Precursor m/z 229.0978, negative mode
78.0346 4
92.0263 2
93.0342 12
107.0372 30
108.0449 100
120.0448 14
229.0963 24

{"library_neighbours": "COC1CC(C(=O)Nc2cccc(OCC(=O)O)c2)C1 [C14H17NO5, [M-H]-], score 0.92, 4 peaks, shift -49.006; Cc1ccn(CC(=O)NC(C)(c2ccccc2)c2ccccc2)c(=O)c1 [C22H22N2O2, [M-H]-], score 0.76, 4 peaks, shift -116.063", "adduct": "[M-H]-", "formula": "C13H14N2O2", "fragments": "120.0448 C7H6NO-; 108.0449 C6H6NO-; 107.0372 C6H5NO-", "smiles": "Nc1ccc(O)c(Cc2cc(N)ccc2O)c1", "name": "2,2'-Methylenebis(4-aminophenol)", "instrument": "Orbitrap ID-X, MSn scans merged into one pseudo-MS2", "collision_energy": "merged NCE 20/30/40/60"}
